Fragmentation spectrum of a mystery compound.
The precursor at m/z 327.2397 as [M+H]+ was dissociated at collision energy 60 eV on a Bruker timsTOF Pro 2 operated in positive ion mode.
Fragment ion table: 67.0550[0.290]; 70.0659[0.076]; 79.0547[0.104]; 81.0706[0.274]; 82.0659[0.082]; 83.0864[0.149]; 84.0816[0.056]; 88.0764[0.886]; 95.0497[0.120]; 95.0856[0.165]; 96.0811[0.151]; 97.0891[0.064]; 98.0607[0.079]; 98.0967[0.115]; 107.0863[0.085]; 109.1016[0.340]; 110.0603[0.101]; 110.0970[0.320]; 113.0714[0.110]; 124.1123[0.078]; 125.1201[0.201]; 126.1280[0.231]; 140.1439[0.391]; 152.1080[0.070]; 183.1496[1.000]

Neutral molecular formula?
C16H30N4O3
Groups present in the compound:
lactam, methoxy, tertiary amine, urea, piperidine
Suggested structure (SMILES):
COCCN1CN(C(=O)NCC2N(C)CCCC2(C)C)CC1=O
